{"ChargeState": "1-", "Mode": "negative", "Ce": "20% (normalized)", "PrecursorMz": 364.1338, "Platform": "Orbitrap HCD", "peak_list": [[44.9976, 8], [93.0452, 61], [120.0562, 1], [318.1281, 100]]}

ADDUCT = [M+HCOO]-
NEUTRAL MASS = 319.1354
CANDIDATE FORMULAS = C16H21N3O2S (+0.5 ppm), C24H17N (-1.6 ppm), C9H21N9S2 (-1.7 ppm), C15H23ClFNO3 (+1.7 ppm); 22 CHNOPSFCl formulas within 5 ppm
FORMULA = C16H21N3O2S
FRAGMENTS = 318.1281 C16H20N3O2S-; 93.0452 C5H5N2-
NEUTRAL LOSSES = CH2O2 (formic acid from the adduct) to 318.1281
NAME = 5-(2,3,5,6-TETRAMETHYLBENZENESULFONYL)-1H,4H,5H,6H,7H-IMIDAZO[4,5-C]PYRIDINE
SMILES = Cc1cc(C)c(C)c(S(=O)(=O)N2CCc3nc[nH]c3C2)c1C
